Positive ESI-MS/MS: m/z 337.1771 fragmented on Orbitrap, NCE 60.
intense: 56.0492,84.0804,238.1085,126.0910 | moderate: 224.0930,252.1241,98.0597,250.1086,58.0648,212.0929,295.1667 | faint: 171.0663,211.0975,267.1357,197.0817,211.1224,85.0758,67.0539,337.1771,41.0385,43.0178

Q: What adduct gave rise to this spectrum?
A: [M+H]+
Q: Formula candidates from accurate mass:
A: C18H20N6O (-0.1 ppm), C18H28N2S2 (+1.3 ppm), C12H25ClF4N4 (-1.7 ppm), C17H30ClFOS (+2.5 ppm), C17H24N2O5 (+3.9 ppm); 20 CHNOPSFCl formulas within 5 ppm
Q: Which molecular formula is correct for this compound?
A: C18H20N6O
Q: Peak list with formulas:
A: 252.1241 C14H14N5+; 250.1086 C14H12N5+; 238.1085 C13H12N5+; 224.0930 C12H10N5+; 126.0910 C7H12NO+; 98.0597 C5H8NO+; 84.0804 C5H10N+; 56.0492 C3H6N+
Q: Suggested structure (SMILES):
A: CC(=O)N1CCCN(c2cc(-c3ccccc3)nc3ncnn23)CC1
